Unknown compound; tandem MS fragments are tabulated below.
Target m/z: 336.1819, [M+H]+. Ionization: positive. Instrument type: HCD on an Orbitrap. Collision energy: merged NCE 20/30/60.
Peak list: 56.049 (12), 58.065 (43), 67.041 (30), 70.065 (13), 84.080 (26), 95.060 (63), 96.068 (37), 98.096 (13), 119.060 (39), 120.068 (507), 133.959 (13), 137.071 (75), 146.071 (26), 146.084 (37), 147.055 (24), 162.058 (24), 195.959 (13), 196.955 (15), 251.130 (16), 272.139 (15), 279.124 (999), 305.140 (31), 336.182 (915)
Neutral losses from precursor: CH5N (methylamine) to 305.140. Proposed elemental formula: C19H21N5O. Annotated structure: Cc1cccc(-c2noc(-c3ccc(N4CCN(C)CC4)nc3)n2)c1. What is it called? 1-METHYL-4-{5-[3-(3-METHYLPHENYL)-1,2,4-OXADIAZOL-5-YL]PYRIDIN-2-YL}PIPERAZINE.
